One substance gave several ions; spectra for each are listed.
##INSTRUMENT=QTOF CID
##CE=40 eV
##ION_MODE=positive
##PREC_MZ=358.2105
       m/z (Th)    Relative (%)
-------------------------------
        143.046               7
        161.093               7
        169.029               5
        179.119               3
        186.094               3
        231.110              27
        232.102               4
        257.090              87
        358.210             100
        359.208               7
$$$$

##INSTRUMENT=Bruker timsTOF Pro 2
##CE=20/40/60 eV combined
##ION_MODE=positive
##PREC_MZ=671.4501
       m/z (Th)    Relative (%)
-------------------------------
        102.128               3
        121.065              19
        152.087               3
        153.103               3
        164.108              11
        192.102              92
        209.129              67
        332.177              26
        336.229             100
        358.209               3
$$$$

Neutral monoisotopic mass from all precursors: 335.2213 from 358.2105 as [M+Na]+, 335.2214 from 671.4501 as [2M+H]+.
- Elemental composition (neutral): C18H29N3O3
- Write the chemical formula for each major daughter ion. from the [2M+H]+ precursor, 336.229 C18H30N3O3+, 209.129 C11H17N2O2+, 192.102 C11H14NO2+, 164.108 C10H14NO+, 121.065 C8H9O+
- Suggested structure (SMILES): CCC(NC(=O)NCc1cccc(OCC(=O)N(C)C)c1)C(C)C
